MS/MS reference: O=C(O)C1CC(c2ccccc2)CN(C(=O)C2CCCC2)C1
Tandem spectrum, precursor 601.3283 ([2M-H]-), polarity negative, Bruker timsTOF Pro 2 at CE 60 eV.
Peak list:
DOMINANT [over 30%]: [131.0864 [C10H11-] / 300.1613 [C18H22NO3-]]
INTERMEDIATE [5 to 30%]: [112.0767 [C6H10NO-] / 256.1709 [C17H22NO-]]
MINOR [up to 5%]: [204.1035 [C12H14NO2-]]
Collision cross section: 256.5
